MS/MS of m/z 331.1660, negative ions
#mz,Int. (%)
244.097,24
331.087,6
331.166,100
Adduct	[M-H]-
Formula	C18H24N2O4
Precursor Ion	C18H23N2O4-
Fragments	244.097 C14H14NO3-
Smiles	O=C(Cc1cccc(O)c1)N1CCC(C(=O)N2CCOCC2)CC1
Instrument	Orbitrap ID-X
Collision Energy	NCE 20
